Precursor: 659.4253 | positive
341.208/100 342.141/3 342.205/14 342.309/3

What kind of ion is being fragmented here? [2M+Na]+. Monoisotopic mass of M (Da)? 318.2168. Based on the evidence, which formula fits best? C16H26N6O. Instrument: Bruker timsTOF Pro 2. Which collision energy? 20 eV. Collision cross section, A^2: 256.9.
